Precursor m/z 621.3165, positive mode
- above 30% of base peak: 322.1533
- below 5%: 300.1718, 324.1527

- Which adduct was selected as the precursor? [2M+Na]+
- Provide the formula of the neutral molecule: C17H21N3O2
- Main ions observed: 322.1533 C17H21N3NaO2+
- Instrument: Bruker timsTOF Pro 2
- Energy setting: 20 eV
- CCS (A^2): 243.3
